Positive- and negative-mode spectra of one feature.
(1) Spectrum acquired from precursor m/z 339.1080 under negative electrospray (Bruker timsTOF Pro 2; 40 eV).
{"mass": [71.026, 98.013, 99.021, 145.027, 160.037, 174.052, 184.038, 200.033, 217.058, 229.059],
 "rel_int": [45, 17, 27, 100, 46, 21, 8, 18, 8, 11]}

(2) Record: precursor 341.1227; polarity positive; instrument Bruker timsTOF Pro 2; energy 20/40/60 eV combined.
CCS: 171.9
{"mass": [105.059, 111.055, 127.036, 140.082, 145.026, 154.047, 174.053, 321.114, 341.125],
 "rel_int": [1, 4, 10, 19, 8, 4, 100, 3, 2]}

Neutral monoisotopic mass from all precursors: 340.1153 from 339.1080 as [M-H]-, 340.1154 from 341.1227 as [M+H]+.
Assigned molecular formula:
C15H15F3N4O2
Which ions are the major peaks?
from the [M+H]+ precursor, 174.053 C8H7F3N+; 154.047 C8H6F2N+; 145.026 C7H4F3+; 140.082 C6H10N3O+; 127.036 C7H5F2+
What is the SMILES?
O=C(CNc1cccc(C(F)(F)F)c1)NCc1nc(C2CC2)no1
Assigned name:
N-[(3-cyclopropyl-1,2,4-oxadiazol-5-yl)methyl]-2-{[3-(trifluoromethyl)phenyl]amino}acetamide
